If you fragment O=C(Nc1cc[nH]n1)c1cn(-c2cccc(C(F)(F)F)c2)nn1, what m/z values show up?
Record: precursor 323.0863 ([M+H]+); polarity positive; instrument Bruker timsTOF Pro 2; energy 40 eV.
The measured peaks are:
m/z,norm. int.
110.035,14
161.045,100
172.037,9
174.053,54
184.038,9
185.045,9
202.048,29
212.032,12
